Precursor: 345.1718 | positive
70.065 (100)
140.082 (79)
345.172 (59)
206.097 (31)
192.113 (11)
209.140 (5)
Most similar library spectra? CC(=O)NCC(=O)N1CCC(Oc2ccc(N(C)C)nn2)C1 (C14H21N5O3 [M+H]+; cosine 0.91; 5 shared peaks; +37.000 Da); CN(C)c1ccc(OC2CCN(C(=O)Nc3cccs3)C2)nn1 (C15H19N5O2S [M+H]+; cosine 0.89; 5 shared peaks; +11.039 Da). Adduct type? [M+H]+. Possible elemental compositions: C18H29FOS2 (+0.4 ppm), C15H25ClF4N2 (+0.8 ppm), C18H21FN4O2 (-1.0 ppm), C12H27Cl2FN6 (-3.8 ppm), C15H22F2N4O3 (-4.3 ppm); 28 CHNOPSFCl formulas within 5 ppm. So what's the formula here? C18H21FN4O2. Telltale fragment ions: 70.065 = pyrrolinium (proline/pyrrolidine immonium). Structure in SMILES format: C1C(Oc2ccc(N(C)C)nn2)CCN1C(=O)Cc1ccc(F)cc1. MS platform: Orbitrap ID-X. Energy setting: 20% (normalized).
